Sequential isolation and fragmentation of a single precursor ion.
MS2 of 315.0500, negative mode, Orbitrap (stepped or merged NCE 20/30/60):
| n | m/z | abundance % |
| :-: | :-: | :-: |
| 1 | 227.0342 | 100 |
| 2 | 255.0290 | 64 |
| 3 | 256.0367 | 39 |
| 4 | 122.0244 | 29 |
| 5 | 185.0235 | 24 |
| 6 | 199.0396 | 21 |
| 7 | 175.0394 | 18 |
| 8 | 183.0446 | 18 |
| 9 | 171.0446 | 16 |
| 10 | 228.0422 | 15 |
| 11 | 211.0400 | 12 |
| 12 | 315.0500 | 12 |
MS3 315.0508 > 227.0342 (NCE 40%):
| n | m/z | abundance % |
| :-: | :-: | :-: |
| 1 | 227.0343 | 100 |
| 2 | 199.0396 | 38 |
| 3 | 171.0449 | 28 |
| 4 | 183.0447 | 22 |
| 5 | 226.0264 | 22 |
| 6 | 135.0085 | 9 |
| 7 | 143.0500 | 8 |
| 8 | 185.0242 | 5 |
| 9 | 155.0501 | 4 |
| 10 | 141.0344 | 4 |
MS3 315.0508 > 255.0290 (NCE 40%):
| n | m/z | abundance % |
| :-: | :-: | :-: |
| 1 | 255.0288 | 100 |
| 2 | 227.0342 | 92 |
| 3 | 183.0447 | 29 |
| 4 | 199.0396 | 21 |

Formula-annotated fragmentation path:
C16H11O7- -(C3H4O3)-> C13H7O4-
C16H11O7- -(C2H4O2)-> C14H7O5-
adduct	[M+HCOO]-
formula	C15H10O5
np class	Polyketides; Polycyclic aromatic polyketides; Anthraquinones and anthrones
smiles	Cc1cc(O)c2c(c1)C(=O)c1cc(O)cc(O)c1C2=O
name	emodin
